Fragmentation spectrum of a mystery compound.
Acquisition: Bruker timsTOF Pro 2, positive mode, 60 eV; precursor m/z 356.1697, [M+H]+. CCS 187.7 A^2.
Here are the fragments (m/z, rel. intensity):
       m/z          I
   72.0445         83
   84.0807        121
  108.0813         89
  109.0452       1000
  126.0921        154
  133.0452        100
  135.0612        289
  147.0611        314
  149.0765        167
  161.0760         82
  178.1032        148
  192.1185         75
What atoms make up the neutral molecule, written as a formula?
C18H26FNO3S
Identify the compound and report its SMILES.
CC(C)(C)S(=O)(=O)CC(=O)N1CCC(Cc2cccc(F)c2)CC1
